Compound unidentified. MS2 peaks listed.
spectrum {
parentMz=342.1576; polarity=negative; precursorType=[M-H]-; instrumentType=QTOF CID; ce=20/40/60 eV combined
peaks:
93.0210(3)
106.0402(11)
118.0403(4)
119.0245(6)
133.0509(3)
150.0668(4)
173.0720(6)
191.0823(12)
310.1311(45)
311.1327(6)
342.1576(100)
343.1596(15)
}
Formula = C17H21N5O3
Smiles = c1cc(C(=O)N2CC(OC)CC2c2ncn[nH]2)cc(OC2CCC2)n1
